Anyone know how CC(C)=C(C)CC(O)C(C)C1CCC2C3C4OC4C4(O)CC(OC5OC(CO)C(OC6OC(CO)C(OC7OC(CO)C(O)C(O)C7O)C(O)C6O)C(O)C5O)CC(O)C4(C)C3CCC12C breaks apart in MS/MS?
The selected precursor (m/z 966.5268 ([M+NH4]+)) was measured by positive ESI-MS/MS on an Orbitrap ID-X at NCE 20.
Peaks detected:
```text
Mz 409.311, intensity 999, id C28H41O2+
Mz 427.321, intensity 888, id C28H43O3+
Mz 391.300, intensity 720
Mz 275.149, intensity 676
Mz 113.096, intensity 653, id C7H13O+
Mz 373.290, intensity 501
Mz 571.363, intensity 498, id C34H51O7+
Mz 343.227, intensity 382
```
